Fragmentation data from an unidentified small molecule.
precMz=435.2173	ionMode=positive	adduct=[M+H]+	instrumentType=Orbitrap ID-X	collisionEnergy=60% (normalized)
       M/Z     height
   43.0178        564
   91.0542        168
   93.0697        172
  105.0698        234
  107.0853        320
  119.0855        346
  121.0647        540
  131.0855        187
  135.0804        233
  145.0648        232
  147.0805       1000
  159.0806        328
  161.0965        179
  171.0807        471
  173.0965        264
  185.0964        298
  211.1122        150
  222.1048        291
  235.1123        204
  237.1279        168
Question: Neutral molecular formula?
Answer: C24H31FO6
Question: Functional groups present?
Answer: ester, ketone, alcohol, steroid-type tetracycle
Question: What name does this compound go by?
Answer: Dexamethasone acetate
Question: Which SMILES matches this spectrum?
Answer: CC(=O)OCC(=O)C1(O)C(C)CC2C3CCC4=CC(=O)C=CC4(C)C3(F)C(O)CC21C
